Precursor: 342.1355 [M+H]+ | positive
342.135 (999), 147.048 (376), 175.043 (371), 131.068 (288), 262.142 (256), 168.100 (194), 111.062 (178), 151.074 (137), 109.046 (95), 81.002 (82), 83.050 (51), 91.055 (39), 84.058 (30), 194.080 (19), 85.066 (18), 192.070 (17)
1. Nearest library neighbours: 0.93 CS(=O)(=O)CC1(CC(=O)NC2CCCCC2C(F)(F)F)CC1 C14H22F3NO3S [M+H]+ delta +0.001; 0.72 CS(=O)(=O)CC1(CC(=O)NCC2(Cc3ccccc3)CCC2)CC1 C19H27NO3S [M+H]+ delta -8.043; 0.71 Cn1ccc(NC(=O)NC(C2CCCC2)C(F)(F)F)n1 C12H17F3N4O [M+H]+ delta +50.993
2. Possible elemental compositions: C14H22F3NO3S (+2.9 ppm), C20H23NS2 (+3.0 ppm), C15H15F4N5 (+5.5 ppm); 55 CHNOPSFCl formulas within 10 ppm
3. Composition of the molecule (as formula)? C14H22F3NO3S
4. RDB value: 3
5. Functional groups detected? amide; sulfone; trifluoromethyl
6. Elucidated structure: CS(=O)(=O)CC1(CC(=O)NC2CCC(C(F)(F)F)CC2)CC1
7. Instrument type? Bruker timsTOF Pro 2
8. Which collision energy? 20/40/60 eV combined
9. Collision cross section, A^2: 176.5
